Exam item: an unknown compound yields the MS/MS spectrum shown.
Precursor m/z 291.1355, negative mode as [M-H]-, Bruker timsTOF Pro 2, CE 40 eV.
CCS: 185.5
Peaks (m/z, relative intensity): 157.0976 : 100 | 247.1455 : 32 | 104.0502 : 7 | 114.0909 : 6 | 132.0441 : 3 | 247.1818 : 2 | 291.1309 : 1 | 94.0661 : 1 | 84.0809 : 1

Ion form [M-H]-; neutral M computed as 291.1355 + 1.0073 = 292.1428.
Searched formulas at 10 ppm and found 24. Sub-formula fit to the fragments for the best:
C15H20N2O4 +1.6 ppm, 99%
C9H21N6O3P +5.1 ppm, 99%
C8H17FN8O3 +6.9 ppm, 99%
Rather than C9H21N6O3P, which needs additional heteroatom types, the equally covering C15H20N2O4 is selected (+1.6 ppm, RDBE 7).
The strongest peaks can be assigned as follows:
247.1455 C14H19N2O2-, loss of carbon dioxide (CO2)
157.0976 C7H13N2O2-, loss of C8H6O2
132.0441 C8H6NO-, loss of C7H13NO3
114.0909 C6H12NO-, loss of C9H7NO3
104.0502 C7H6N-, loss of C8H13NO4
Explained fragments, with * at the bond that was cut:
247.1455 *c1ccc(CNC(=O)N2CCOC(C)C2C)cc1
157.0976 *NC(=O)N1CCOC(C)C1C
114.0909 *N1CCOC(C)C1C
104.0502 *NCc1ccc(*)cc1
In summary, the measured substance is CC1OCCN(C(=O)NCc2ccc(C(=O)O)cc2)C1C, of composition C15H20N2O4.
